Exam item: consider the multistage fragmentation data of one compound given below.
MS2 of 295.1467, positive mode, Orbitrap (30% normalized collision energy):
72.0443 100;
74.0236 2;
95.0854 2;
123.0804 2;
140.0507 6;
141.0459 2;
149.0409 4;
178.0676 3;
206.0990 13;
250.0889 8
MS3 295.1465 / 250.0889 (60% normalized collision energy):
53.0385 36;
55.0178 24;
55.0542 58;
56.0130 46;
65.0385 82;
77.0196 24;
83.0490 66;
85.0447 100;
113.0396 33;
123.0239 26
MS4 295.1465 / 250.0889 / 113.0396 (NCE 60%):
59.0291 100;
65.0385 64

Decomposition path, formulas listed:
C12H21F2N2O4+, minus C2H7N gives C10H14F2NO4+, minus C4H8FNO3 gives C6H6FO+
{"adduct": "[M+H]+", "formula": "C12H20F2N2O4", "smiles": "CCOC(=O)C(F)(F)C1(O)CCN(C(=O)N(C)C)CC1"}
